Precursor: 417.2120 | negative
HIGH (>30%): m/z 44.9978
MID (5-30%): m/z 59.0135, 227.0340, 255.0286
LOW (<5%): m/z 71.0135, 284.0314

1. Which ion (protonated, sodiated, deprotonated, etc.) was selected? [M+HCOO]-
2. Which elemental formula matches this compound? C19H32O7
3. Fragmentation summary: 59.0135 C2H3O2-; 44.9978 CHO2-
4. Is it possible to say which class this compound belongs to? Fatty acyl glycosides
5. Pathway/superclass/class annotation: Terpenoids; Apocarotenoids; Megastigmanes
6. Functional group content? ketone, alcohol, glycoside
7. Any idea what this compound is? Megastigm-5-en-4-one 9-glucoside
8. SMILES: C(C)(CCC1=C(C)C(=O)CCC1(C)C)OC1OC(CO)C(O)C(O)C1O
9. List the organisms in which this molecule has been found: Lamium album
10. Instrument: Orbitrap ID-X
11. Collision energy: NCE 60%
